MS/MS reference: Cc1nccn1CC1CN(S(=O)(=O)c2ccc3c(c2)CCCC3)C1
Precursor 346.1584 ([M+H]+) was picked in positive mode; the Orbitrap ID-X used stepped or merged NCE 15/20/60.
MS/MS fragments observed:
>30% at m/z 123.0914, 346.1580.
5-30% at m/z 83.0600, 91.0539, 129.0696, 131.0853, 149.0959, 159.0916.
<5% at m/z 82.0648, 116.0618, 121.0757.
